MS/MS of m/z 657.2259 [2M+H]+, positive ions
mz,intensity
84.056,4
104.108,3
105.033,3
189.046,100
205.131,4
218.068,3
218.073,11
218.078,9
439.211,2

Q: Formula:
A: C15H13FN6O2
Q: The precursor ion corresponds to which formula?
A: C30H27F2N12O4+
Q: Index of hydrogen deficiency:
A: 12
Q: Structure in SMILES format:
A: O=C(CNC(=O)c1ccn(-c2cccc(F)c2)n1)Nc1cn[nH]c1
Q: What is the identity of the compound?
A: 2-{[1-(3-fluorophenyl)-1H-pyrazol-3-yl]formamido}-N-(1H-pyrazol-4-yl)acetamide
Q: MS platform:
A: Bruker timsTOF Pro 2
Q: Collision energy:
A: 60 eV
